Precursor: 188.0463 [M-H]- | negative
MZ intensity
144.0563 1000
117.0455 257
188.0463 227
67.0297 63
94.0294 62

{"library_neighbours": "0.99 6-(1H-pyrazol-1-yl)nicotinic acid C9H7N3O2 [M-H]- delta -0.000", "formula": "C9H7N3O2", "fragments": "144.0563 C8H6N3-; 94.0294 C5H4NO-; 67.0297 C3H3N2-", "rdbe": "8", "groups": "carboxylic acid; pyridine; pyrazole", "smiles": "O=C(O)c1ccnc(-n2cccn2)c1", "instrument": "Orbitrap ID-X", "collision_energy": "15% (normalized)"}
